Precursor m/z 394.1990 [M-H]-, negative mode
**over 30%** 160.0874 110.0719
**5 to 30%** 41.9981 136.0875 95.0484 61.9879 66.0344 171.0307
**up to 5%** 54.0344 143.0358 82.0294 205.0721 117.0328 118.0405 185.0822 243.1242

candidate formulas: C12H29N9O4S (-0.1 ppm), C16H30FN3O7 (-1.3 ppm), C20H25N7O2 (-1.8 ppm); 32 CHNOPSFCl formulas within 5 ppm
formula: C20H25N7O2
precursor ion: C20H24N7O2-
smiles: Cc1cc(N2CCCC(NC(=O)c3cnc4c(cnn4C(C)C)c3)C2=O)n(C)n1
instrument: Orbitrap ID-X
collision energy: NCE 60
